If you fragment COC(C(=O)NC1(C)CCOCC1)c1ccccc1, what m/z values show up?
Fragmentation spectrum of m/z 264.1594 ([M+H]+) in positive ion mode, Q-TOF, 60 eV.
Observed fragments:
(69.0704,5);(77.0390,37);(79.0547,100);(81.0700,6);(91.0541,15);(105.0341,4);(106.0655,89);(121.0637,3)
